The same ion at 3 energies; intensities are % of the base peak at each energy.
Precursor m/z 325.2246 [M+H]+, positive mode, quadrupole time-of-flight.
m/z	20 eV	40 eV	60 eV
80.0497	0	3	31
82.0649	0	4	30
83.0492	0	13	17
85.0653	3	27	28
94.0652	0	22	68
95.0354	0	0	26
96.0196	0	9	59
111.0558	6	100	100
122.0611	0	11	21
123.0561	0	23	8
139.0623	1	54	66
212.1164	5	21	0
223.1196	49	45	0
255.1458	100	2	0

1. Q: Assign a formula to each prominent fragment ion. 255.1458 C11H19N4O3+, 223.1196 C10H15N4O2+, 139.0623 C5H7N4O+, 123.0561 C6H7N2O+, 122.0611 C7H8NO+, 96.0196 C3H2N3O+, 94.0652 C6H8N+, 85.0653 C5H9O+
2. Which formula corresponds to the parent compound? C16H28N4O3
3. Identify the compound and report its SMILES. CCC(CC)N(CCOC)C(=O)c1cn(C2CCOCC2)nn1
